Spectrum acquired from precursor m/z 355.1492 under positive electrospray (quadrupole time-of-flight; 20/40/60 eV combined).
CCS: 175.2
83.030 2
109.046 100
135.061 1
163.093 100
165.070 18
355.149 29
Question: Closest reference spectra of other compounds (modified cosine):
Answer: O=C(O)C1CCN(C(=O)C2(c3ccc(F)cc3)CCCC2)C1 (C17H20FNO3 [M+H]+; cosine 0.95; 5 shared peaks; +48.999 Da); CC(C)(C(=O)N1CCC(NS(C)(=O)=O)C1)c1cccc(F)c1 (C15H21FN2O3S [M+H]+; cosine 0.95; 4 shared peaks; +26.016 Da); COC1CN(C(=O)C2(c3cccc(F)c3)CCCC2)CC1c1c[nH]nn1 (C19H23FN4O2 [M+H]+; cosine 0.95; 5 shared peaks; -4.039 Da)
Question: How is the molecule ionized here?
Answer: [M+H]+
Question: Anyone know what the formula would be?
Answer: C17H23FN2O3S
Question: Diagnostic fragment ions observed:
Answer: 109.046 = fluorobenzyl
Question: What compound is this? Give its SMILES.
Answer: CS(=O)(=O)NC1CCN(C(=O)C2(c3ccccc3F)CCCC2)C1
